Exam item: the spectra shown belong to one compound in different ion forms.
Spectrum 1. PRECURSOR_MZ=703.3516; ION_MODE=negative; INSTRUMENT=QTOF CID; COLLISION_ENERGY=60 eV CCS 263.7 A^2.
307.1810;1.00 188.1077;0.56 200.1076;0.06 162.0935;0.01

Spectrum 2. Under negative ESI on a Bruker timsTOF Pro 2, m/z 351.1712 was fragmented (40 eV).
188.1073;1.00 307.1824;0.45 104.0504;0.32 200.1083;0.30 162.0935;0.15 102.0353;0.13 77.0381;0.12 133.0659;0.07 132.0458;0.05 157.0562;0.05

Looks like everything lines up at 352.1794 from 703.3516 as [2M-H]-, 352.1785 from 351.1712 as [M-H]- neutral.
formula	C21H24N2O3
fragments	from the [M-H]- precursor, 307.1824 C20H23N2O-; 200.1083 C13H14NO-; 188.1073 C12H14NO-; 162.0935 C10H12NO-; 104.0504 C7H6N-
smiles	O=C(NC(C(=O)O)c1ccccc1)C1CCCN(Cc2ccccc2)C1
